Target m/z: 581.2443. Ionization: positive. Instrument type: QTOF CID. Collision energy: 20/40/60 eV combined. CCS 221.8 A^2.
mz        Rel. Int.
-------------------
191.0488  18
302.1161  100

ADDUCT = [2M+Na]+
FORMULA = C15H18FNO3
PRECURSOR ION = C30H36F2N2NaO6+
FRAGMENTS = 302.1161 C15H18FNNaO3+
